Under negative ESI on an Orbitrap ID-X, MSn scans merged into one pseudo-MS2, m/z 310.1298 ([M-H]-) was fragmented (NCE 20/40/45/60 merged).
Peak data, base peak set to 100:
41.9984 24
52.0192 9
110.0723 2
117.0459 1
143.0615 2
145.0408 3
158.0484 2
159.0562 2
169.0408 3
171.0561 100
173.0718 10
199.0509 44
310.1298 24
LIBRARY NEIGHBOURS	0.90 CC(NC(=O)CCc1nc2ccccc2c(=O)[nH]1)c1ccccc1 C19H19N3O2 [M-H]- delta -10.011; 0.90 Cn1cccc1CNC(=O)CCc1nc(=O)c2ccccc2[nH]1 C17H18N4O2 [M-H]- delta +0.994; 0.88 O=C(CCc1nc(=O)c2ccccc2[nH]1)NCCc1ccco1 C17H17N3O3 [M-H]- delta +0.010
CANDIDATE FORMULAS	C11H17F4N5O (+0.5 ppm), C16H17N5O2 (-3.7 ppm), C9H22N5O5P (+3.9 ppm), C8H19ClFN9O (-4.6 ppm); 15 CHNOPSFCl formulas within 5 ppm
FORMULA	C16H17N5O2
DIAGNOSTIC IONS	41.9984 = cyanate
RDBE	11
SMILES	Cc1n[nH]c(C)c1NC(=O)CCc1nc(=O)c2ccccc2[nH]1
